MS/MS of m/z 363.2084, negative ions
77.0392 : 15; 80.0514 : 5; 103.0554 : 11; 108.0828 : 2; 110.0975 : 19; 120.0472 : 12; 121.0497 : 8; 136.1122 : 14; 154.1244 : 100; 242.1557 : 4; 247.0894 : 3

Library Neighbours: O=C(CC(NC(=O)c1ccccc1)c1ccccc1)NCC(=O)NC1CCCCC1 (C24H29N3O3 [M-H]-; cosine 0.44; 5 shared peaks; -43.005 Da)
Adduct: [M-H]-
Candidate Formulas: C20H29FN2O3 (-1.5 ppm), C23H28N2O2 (+1.6 ppm), C15H33ClN6S (-5.3 ppm), C17H33ClN2O4 (+7.7 ppm); 35 CHNOPSFCl formulas within 10 ppm
Formula: C23H28N2O2
Groups: amide; benzene ring
Smiles: O=C(CC(NC(=O)c1ccccc1)c1ccccc1)NC1CCCCCC1
Instrument: Bruker timsTOF Pro 2
Collision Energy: 60 eV
Ccs: 194.3
